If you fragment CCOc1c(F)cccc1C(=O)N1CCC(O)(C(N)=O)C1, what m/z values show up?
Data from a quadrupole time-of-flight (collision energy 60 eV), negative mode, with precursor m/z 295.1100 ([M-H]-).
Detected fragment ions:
#MZ	norm. int.	Annotation
75.0237	158	C6H3-
91.0311	41
95.0317	43	C6H4F-
111.0256	999	C6H4FO-
147.0257	46	C9H4FO-
148.0578	64	C9H7FN-
162.0358	80	C9H5FNO-
